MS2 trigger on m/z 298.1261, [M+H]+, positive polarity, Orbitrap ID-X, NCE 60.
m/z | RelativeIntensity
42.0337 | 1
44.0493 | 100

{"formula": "C18H19NOS", "fragments": "44.0493 C2H6N+", "smiles": "CNCCC(Oc1cccc2ccccc12)c1cccs1", "name": "duloxetine"}
